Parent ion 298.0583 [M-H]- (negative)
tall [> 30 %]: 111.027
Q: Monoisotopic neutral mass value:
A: 299.0650
Q: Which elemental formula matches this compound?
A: C13H17NO3S2
Q: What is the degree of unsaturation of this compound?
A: 6
Q: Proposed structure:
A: CCc1ccc(C(=O)NC2(C(=O)O)CCSCC2)s1
Q: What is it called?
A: 4-(5-ethylthiophene-2-amido)thiane-4-carboxylic acid
Q: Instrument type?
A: Bruker timsTOF Pro 2
Q: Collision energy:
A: 40 eV
Q: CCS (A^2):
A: 173.2
